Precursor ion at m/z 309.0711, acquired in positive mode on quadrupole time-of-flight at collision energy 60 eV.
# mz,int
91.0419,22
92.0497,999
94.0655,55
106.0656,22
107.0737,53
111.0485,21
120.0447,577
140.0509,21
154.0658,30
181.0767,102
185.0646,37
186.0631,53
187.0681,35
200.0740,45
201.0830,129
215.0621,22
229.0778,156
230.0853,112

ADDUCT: [M+H]+
NEUTRAL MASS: 308.0631
PRECURSOR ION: C14H14FN2O3S+
FRAGMENTS: 230.0853 C13H11FN2O+; 229.0778 C13H10FN2O+; 201.0830 C12H10FN2+; 187.0681 C11H8FN2+; 120.0447 C7H6NO+; 94.0655 C6H8N+; 92.0497 C6H6N+
FORMULA: C14H13FN2O3S
SMILES: O=S(C)(=O)c1ccc(NC(=O)c2cccnc2C)cc1F
